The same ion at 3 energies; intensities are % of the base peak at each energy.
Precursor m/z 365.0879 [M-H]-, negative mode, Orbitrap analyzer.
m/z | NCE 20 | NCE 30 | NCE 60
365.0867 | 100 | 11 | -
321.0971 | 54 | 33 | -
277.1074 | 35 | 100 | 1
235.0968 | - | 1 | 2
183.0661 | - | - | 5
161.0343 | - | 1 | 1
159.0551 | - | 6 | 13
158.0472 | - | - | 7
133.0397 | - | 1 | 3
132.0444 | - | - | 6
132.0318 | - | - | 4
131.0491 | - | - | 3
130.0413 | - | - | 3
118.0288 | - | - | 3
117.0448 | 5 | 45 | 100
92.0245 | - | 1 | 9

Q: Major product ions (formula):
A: 321.0971 C17H13N4O3-, 277.1074 C16H13N4O-
Q: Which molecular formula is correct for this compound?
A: C18H14N4O5
Q: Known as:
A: 5-))2-(3-Carboxyanilino)pyrimidin-4-yl(amino(-2-hydroxybenzoic acid
Q: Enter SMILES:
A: O=C(O)c1cccc(Nc2nccc(Nc3ccc(O)c(C(=O)O)c3)n2)c1
